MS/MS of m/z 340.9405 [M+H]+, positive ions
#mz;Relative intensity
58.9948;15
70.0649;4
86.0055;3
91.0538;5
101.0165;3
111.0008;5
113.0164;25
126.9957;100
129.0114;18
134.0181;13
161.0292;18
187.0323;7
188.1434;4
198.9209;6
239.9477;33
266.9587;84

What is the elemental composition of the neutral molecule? C12H9BrN2OS2
Fragmentation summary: 266.9587 C10H8BrN2S+; 239.9477 C9H7BrNS+; 126.9957 C4H3N2OS+
MS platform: Orbitrap ID-X
Which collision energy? NCE 60
